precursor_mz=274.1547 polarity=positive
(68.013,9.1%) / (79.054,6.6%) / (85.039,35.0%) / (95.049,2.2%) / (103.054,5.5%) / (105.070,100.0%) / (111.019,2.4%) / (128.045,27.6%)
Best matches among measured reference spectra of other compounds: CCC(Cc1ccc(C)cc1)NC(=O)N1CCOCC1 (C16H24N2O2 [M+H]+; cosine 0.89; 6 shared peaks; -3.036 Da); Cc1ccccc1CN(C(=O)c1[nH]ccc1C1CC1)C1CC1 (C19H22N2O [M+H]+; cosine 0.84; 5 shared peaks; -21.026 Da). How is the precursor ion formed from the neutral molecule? [M+H]+. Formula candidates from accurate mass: C15H19N3O2 (-1.1 ppm), C7H21ClFN7O (-2.2 ppm), C10H19F4N3O (+3.7 ppm); 8 CHNOPSFCl formulas within 5 ppm. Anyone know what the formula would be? C15H19N3O2. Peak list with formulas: 128.045 C4H6N3O2+, 105.070 C8H9+, 103.054 C8H7+, 85.039 C3H5N2O+, 79.054 C6H7+. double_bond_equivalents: 8. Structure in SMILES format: O=c1[nH]c(NC(C)c2ccccc2)cc(=O)n1C(C)C. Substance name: Mavacamten. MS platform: Orbitrap ID-X. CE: 60% (normalized).
